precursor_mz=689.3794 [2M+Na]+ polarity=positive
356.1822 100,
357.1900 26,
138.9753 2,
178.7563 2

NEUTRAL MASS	333.1940
FORMULA	C19H27NO4
FRAGMENTS	356.1822 C19H27NNaO4+
INSTRUMENT	Bruker timsTOF Pro 2
COLLISION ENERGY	20 eV
CCS	258.8
